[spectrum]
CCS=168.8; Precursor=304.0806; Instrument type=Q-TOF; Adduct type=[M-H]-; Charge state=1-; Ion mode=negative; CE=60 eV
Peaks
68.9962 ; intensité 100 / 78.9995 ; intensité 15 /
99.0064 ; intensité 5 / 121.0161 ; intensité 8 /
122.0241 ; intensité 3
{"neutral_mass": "305.0875", "formula": "C13H14F3NO4", "smiles": "O=C(CCOCC(F)(F)F)Nc1ccc2c(c1)OCCO2"}
